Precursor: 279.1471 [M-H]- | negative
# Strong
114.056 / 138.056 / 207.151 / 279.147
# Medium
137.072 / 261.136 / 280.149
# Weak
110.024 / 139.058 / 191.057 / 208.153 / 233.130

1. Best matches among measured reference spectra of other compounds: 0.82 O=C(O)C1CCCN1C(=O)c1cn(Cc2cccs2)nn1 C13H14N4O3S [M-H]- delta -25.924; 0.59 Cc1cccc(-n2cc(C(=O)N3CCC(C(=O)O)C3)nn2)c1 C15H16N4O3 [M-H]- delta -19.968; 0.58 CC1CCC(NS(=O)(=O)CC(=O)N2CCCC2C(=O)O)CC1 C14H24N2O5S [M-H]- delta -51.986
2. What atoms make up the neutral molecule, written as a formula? C13H20N4O3
3. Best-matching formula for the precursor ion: C13H19N4O3-
4. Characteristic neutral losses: H2O (water) to 261.136
5. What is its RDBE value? 6
6. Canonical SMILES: C1CCC(C(=O)O)N1C(=O)c1cn(CCC(C)C)nn1
7. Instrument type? Bruker timsTOF Pro 2
8. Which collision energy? 20 eV
9. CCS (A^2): 167.3
